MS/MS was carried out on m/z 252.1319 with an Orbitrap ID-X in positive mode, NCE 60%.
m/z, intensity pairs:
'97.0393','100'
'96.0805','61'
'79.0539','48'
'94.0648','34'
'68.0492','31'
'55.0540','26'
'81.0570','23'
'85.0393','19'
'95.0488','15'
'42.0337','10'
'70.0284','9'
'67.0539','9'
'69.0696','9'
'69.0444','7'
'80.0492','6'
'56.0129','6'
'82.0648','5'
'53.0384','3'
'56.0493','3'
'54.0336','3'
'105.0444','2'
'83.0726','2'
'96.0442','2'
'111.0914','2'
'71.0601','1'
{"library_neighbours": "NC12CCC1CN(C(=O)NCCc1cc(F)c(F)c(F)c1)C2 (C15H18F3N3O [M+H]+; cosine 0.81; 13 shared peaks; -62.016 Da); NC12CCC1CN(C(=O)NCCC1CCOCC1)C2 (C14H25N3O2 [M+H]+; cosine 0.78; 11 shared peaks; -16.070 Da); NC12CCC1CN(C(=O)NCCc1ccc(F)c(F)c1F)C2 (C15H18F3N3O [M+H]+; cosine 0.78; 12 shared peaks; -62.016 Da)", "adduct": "[M+H]+", "formula": "C10H16F3N3O", "fragments": "97.0393 C4H5N2O+; 96.0805 C6H10N+; 94.0648 C6H8N+; 79.0539 C6H7+; 68.0492 C4H6N+", "rdbe": "3", "groups": "primary amine; urea; pyrrolidine; trifluoromethyl", "smiles": "FC(F)(F)CCNC(=O)N1CC2CCC2(N)C1"}
